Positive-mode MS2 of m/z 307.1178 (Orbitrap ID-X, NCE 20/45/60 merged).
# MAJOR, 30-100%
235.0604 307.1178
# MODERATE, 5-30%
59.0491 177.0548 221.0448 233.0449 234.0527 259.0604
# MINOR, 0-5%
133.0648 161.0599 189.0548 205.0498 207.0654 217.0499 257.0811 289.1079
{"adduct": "[M+H]+", "formula": "C16H18O6", "rdbe": "8", "smiles": "COc1c2c(cc3oc(CO)cc(=O)c13)OC(C(C)(C)O)C2", "name": "Cimifugin", "reported_from": "Saposhnikovia divaricata, Ostericum grosseserratum, Actaea elata, Angelica japonica and 4 more"}
